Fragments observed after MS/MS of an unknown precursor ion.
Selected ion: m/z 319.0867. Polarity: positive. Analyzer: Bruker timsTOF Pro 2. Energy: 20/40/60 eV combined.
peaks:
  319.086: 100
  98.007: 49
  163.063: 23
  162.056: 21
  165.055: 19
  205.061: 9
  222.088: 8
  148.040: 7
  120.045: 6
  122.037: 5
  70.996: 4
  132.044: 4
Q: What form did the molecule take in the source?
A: [M+H]+
Q: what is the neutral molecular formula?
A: C14H14N4O3S
Q: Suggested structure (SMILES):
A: COc1cccc(-c2nnc(NCc3cscn3)o2)c1OC
